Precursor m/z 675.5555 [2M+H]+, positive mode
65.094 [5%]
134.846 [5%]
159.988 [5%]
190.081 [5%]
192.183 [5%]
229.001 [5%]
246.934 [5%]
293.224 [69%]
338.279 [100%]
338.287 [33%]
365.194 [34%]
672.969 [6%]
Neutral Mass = 337.2729
Formula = C19H35N3O2
Instrument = Bruker timsTOF Pro 2
Collision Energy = 60 eV
Ccs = 254.7
